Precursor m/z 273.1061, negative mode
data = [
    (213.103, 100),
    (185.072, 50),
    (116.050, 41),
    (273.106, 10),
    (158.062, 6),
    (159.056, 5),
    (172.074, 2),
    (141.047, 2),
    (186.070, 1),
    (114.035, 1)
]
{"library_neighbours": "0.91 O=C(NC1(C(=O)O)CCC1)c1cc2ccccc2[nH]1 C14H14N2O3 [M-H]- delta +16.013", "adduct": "[M-H]-", "formula": "C15H18N2OS", "smiles": "CC1SCCN(C(=O)c2cccc3cc[nH]c23)C1C", "instrument": "Bruker timsTOF Pro 2", "collision_energy": "stepped 20/40/60 eV", "ccs": "162.3"}
